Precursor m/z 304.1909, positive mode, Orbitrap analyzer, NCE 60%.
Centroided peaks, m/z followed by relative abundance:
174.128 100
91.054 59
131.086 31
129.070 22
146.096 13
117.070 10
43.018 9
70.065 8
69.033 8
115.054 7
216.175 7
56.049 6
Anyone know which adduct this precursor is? [M+H]+
Elemental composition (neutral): C18H25NO3
Which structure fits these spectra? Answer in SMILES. CC(=O)OC(C)(C)C(=O)N1CCCCC(c2ccccc2)C1
